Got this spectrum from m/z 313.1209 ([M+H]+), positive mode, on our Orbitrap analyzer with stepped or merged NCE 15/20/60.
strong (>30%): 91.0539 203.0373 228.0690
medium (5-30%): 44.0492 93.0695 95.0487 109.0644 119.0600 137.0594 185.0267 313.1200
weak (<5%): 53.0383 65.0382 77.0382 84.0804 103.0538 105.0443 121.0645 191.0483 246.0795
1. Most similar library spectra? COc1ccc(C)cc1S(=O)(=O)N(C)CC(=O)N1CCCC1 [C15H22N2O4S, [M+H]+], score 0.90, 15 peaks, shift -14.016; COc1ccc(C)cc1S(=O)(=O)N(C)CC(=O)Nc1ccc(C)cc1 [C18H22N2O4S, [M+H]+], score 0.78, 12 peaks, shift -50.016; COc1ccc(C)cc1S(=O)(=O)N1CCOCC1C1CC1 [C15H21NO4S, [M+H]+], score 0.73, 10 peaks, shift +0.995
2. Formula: C14H20N2O4S
3. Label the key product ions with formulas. 228.0690 C10H14NO3S+; 93.0695 C7H9+; 91.0539 C7H7+
4. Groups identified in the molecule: amide, methoxy, sulfonamide, benzene ring
5. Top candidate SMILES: COc1ccc(C)cc1S(=O)(=O)N(C)CC(=O)NC1CC1
6. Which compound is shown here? N-cyclopropyl-2-[[(2-methoxy-5-methylphenyl)sulfonyl](methyl)amino]acetamide
